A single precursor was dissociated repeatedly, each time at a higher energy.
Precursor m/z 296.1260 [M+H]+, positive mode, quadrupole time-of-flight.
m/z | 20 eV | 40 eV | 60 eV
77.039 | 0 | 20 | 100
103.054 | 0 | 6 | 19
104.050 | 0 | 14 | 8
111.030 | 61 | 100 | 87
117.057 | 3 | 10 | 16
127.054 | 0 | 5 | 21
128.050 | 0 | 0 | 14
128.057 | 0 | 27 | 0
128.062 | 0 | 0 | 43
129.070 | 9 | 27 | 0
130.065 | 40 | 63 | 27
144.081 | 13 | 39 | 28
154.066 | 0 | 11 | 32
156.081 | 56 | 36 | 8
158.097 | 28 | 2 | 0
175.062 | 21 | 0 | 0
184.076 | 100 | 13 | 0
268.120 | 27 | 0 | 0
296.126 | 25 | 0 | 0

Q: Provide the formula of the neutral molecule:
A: C14H13N7O
Q: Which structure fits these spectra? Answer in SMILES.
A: O=C(Nc1nnc[nH]1)c1nnn(-c2ccccc2)c1C1CC1
